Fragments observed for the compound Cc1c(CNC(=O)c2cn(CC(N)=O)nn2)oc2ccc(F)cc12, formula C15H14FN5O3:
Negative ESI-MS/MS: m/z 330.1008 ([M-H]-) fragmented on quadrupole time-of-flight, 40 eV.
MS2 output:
Strong (30-100%) at m/z 135.055 / 151.057 [C9H8FO-].
Medium (5-30%) at m/z 108.047 / 121.041 / 121.046 [C8H6F-] / 123.017 / 147.056 / 176.054 / 198.033 / 216.082 / 243.058.
Weak (0-5%) at m/z 147.081 [C10H11O-] / 228.046.
Collision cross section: 188.9
